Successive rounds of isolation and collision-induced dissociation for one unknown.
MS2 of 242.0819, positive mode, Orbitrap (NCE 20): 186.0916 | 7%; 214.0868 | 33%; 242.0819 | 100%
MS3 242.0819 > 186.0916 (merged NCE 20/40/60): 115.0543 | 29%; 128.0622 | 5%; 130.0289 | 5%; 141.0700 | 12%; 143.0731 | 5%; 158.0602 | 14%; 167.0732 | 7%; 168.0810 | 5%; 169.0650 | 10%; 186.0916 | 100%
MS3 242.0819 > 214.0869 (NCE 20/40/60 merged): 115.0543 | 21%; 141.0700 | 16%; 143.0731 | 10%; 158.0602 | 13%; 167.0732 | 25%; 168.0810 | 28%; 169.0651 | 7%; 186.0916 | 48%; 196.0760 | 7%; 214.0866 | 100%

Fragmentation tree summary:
C14H12NO3+ -(C2O2)-> C12H12NO+
C14H12NO3+ -(CO)-> C13H12NO2+
Adduct: [M+H]+
Formula: C14H11NO3
Smiles: C1(=O)C(=O)C2=C(NC(=O)C2(C)C)c2ccccc21
